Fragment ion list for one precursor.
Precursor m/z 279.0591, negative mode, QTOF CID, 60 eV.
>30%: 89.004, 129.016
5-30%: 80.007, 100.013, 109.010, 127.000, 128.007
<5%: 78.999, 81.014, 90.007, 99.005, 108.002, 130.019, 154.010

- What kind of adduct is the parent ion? [M-H]-
- Write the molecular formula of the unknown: C13H10F2N2O3
- Annotated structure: Cc1cc(NC(=O)c2cc(F)c(O)c(F)c2)c[nH]c1=O
